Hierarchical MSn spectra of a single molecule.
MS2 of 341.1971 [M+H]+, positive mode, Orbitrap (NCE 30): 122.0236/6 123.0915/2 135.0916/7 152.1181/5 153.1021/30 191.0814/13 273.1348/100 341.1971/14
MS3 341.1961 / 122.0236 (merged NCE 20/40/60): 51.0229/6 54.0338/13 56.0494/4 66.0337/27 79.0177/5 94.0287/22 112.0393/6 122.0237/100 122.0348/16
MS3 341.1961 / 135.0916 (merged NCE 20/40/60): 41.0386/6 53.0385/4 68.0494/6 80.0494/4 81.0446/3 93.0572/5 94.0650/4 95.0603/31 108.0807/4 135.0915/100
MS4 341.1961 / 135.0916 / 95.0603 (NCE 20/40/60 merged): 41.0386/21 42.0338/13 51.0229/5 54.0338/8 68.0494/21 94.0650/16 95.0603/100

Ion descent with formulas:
C19H25N4O2+, minus C13H21N3 gives C6H4NO2+
C19H25N4O2+, minus C11H14N2O2 gives C8H11N2+, minus C3H4 gives C5H7N2+
FORMULA	C19H24N4O2
SMILES	Cc1cnn(CC2CN(C(=O)c3ccc(OC4CCCC4)nc3)C2)c1
